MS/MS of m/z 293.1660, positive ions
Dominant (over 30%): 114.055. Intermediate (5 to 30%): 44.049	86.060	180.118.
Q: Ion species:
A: [M+H]+
Q: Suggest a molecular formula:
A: C16H21FN2O2
Q: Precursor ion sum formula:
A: C16H22FN2O2+
Q: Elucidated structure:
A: CC(=O)N(C)CC(=O)N1CCCC1Cc1cccc(F)c1
Q: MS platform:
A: Orbitrap ID-X
Q: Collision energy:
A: NCE 20%
